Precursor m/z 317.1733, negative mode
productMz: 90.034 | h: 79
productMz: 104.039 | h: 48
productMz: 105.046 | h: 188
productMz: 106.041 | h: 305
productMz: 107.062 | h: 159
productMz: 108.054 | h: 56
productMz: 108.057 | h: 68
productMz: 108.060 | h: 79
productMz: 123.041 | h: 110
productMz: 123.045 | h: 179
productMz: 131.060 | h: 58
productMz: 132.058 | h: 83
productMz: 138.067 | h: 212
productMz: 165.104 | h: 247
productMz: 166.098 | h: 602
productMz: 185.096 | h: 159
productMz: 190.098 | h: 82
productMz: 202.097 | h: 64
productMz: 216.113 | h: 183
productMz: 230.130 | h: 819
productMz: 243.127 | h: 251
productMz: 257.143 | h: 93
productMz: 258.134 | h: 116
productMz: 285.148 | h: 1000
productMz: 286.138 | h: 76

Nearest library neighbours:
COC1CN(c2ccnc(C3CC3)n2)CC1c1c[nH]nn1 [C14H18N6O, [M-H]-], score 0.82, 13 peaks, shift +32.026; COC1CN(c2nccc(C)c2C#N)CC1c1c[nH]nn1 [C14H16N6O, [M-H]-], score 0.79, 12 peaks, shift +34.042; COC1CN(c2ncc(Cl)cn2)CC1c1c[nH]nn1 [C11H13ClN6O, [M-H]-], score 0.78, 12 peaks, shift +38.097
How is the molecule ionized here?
[M-H]-
Elemental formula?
C15H22N6O2
Unsaturation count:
8
What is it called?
rac-2-(ethoxymethyl)-4-[(3R,4R)-3-methoxy-4-(1H-1,2,3-triazol-4-yl)pyrrolidin-1-yl]-6-methylpyrimidine
Molecular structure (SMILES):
CCOCc1nc(C)cc(N2CC(OC)C(c3c[nH]nn3)C2)n1
Instrument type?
Bruker timsTOF Pro 2
CE:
40 eV
Collision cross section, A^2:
189.0
